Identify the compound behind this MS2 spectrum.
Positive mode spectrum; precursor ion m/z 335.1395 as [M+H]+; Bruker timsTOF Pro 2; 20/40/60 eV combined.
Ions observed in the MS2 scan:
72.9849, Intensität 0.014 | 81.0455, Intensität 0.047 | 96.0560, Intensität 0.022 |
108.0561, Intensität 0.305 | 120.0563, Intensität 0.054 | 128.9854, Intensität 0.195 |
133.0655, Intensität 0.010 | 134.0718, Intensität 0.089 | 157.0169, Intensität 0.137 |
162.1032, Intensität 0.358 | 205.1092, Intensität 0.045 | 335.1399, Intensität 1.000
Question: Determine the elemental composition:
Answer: C15H19ClN6O
Question: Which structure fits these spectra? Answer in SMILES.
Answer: CCn1ncc(Cl)c1C(=O)NCC1CCCN1c1cccnn1
